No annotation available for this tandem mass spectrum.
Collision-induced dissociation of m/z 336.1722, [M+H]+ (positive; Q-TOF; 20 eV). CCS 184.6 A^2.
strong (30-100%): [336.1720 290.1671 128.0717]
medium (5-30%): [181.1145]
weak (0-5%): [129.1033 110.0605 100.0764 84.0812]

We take [M+H]+, so the intact neutral weighs 336.1722 - 1.0073 = 335.1649 Da.
35 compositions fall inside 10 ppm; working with C17H22FN3O3 (+1.2 ppm; RDBE 8).
Assigned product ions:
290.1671 C16H21FN3O+, loss of formic acid (or H2O + CO) (CH2O2)
181.1145 C10H14FN2+, loss of C7H9NO3
128.0717 C6H10NO2+, loss of C11H13FN2O
100.0764 C5H10NO+, loss of C12H13FN2O2
Fragment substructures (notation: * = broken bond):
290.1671 *C1CCCN1CC(=O)N1CCN(c2ccccc2F)CC1
181.1145 *N1CCN(c2ccccc2F)CC1
128.0717 *CN1CCCC1C(=O)O
100.0764 *C(=O)C1CCCN1*
The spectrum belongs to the C17H22FN3O3 compound O=C(O)C1CCCN1CC(=O)N1CCN(c2ccccc2F)CC1.
